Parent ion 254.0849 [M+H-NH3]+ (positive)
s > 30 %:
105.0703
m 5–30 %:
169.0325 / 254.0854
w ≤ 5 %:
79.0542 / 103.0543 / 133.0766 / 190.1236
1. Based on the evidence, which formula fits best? C12H18N2O3S
2. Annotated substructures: amide; sulfonamide; benzene ring
3. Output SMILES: Cc1ccc(C)c(S(=O)(=O)NCCCC(N)=O)c1
4. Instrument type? Bruker timsTOF Pro 2
5. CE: 20 eV
6. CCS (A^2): 148.7
